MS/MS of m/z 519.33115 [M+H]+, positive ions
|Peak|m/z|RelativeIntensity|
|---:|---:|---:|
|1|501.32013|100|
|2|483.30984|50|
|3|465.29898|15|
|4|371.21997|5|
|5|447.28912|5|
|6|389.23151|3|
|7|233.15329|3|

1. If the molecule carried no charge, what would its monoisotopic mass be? 518.3244
2. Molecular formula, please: C30H46O7
3. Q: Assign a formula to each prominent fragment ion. 501.32013 C30H45O6+; 483.30984 C30H43O5+; 465.29898 C30H41O4+; 447.28912 C30H39O3+; 371.21997 C23H31O4+
4. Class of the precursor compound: Lipids and lipid-like molecules / Prenol lipids
5. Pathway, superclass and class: Terpenoids > Triterpenoids
6. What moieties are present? carboxylic acid, ketone, alcohol, steroid-type tetracycle
7. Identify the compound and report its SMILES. CC(CC(=O)CC(C)C1CC(O)C2(C)C3=C(C(=O)CC12C)C1(C)CCC(O)C(C)(C)C1CC3O)C(=O)O
8. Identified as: Ganoderic Acid C2
9. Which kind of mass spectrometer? Orbitrap ID-X
10. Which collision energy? NCE 15
